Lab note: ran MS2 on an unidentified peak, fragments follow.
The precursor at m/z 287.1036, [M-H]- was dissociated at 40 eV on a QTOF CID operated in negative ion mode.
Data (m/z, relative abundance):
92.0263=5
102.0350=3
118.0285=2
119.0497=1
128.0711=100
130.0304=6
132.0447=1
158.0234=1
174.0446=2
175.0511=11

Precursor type [M-H]-; M(neutral) = 287.1036 + 1.0073 = 288.1109 Da.
37 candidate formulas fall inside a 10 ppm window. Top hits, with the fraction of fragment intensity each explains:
C15H16N2O4 -0.5 ppm, 100%
C9H17N6O3P +3.1 ppm, 100%
C11H12N8O2 +8.9 ppm, 100%
C15H16N2O4 and C11H12N8O2 tie on the fragments. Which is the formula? C15H16N2O4 (-0.5 ppm, RDBE 9).
So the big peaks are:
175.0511 C9H7N2O2-, loss of C6H8O2
130.0304 C8H4NO-, loss of C7H11NO3
128.0711 C6H10NO2-, loss of C9H5NO2
92.0263 C6H4O-, loss of C9H11N2O3
Portions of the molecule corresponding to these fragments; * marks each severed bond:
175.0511 *N(*)C(=O)Cc1noc2ccccc12
130.0304 *Cc1noc2ccccc12
128.0711 *N1CCC(C)(C(=O)O)C1
Structure: CC1(C(=O)O)CCN(C(=O)Cc2noc3ccccc23)C1 (C15H16N2O4).
